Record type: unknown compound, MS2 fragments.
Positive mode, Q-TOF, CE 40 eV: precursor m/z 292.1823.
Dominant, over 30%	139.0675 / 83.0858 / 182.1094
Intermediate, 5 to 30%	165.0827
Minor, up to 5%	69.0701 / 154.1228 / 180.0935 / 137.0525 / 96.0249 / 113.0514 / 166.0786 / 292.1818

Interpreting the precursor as [M+H]+ gives M = 292.1823 - 1.0073, i.e. 291.1750 Da.
Of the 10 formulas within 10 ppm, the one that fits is C16H22FN3O (+1.1 ppm, RDBE 7).
Working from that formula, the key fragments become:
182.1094 C9H13FN3+, loss of C7H10O
180.0935 C9H11FN3+, loss of C7H12O
165.0827 C9H10FN2+, loss of C7H13NO
154.1228 C9H16NO+, loss of C7H7FN2
139.0675 C7H8FN2+, loss of C9H15NO
83.0858 C6H11+, loss of C10H12FN3O
69.0701 C5H9+, loss of C11H14FN3O
Fragment-to-structure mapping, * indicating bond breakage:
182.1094 *N1CCN(c2ccc(F)cn2)CC1
180.0935 *N1CCN(c2ccc(F)cn2)CC1
165.0827 *CCN(CC*)c1ccc(F)cn1
83.0858 *C(C)CC(=C)C
Correct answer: C=C(C)CC(C)C(=O)N1CCN(c2ccc(F)cn2)CC1 with formula C16H22FN3O
